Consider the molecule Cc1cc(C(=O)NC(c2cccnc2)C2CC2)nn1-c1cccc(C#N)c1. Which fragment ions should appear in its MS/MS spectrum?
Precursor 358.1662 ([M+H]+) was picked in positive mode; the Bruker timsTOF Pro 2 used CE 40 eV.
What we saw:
strong (>30%): 117.058 [C8H7N+] 130.066 [C9H8N+] 132.081 [C9H10N+] 210.067 [C12H8N3O+]
medium (5-30%): 115.055 [C9H7+] 175.088 [C10H11N2O+]
weak (<5%): 105.070
Collision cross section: 201.7
